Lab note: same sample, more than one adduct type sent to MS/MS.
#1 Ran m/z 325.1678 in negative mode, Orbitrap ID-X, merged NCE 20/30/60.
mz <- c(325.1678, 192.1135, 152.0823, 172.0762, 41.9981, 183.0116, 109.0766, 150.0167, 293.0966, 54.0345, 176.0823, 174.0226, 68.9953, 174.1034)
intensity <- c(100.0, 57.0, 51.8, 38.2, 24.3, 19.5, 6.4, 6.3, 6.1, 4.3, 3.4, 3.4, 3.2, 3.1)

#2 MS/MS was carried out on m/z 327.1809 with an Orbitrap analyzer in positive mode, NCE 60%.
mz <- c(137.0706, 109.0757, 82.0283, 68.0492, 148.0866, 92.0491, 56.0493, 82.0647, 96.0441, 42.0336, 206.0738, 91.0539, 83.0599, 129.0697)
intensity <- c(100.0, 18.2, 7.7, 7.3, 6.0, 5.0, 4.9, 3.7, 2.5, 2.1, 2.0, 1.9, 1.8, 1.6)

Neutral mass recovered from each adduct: 326.1751 from 325.1678 as [M-H]-, 326.1736 from 327.1809 as [M+H]+.
Formula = C18H22N4O2
Fragments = from the [M+H]+ precursor, 148.0866 C8H10N3+; 137.0706 C7H9N2O+; 109.0757 C6H9N2+; 82.0283 C4H4NO+; 68.0492 C4H6N+
Smiles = CCc1nn(C)cc1C(=O)NC1CCC(=O)NC1c1ccccc1
